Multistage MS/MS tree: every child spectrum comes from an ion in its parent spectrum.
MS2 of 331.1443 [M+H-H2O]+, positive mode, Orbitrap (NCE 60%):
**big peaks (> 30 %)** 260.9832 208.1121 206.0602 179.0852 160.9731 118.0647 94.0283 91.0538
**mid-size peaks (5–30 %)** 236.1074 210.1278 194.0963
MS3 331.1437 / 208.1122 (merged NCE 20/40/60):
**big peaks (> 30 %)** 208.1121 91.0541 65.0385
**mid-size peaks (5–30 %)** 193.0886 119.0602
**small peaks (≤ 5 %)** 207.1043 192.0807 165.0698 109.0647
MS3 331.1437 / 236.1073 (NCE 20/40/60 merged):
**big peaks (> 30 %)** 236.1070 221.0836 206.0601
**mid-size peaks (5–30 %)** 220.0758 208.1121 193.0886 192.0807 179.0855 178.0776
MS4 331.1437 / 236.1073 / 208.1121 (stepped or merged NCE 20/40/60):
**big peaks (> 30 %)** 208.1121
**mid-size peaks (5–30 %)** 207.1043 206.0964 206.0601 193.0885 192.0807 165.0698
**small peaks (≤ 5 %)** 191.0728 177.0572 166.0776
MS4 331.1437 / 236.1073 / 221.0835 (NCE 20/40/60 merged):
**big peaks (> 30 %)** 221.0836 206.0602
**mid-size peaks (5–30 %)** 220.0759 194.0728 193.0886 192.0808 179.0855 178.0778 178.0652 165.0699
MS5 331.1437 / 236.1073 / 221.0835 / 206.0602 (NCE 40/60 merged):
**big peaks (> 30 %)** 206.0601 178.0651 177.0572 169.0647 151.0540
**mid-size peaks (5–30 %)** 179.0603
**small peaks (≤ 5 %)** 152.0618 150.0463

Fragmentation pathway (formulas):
C21H19N2O2+, minus C6H5NO2 gives C15H14N+
C21H19N2O2+, minus C5H5NO gives C16H14NO+, minus CO gives C15H14N+
C21H19N2O2+, minus C5H5NO gives C16H14NO+, minus CH3 gives C15H11NO+, minus CH3 gives C14H8NO+
{"formula": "C21H20N2O3", "smiles": "c1cc(C(O)(C(=O)NN=Cc2ccco2)c2ccc(C)cc2)ccc1C"}
